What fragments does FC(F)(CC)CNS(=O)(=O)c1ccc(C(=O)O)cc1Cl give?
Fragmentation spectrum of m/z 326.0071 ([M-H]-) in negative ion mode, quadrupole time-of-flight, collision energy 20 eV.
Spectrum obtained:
BIG PEAKS [>30%]: 282.0178 262.0117
MID-SIZE PEAKS [5-30%]: 326.0090 242.0048 189.9738 174.9634
